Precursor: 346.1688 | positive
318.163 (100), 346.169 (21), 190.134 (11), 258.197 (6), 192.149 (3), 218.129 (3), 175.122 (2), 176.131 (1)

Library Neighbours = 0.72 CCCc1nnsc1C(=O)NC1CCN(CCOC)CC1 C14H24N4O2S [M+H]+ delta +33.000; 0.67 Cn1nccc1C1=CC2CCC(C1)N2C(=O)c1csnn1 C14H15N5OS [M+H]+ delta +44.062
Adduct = [M+H]+
Neutral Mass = 345.1623
Formula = C17H23N5OS
Fragments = 190.134 C11H16N3+
Smiles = c1cnccc1N1CCC(CNC(=O)c2snnc2CCC)CC1
Instrument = Orbitrap ID-X
Collision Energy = NCE 15%
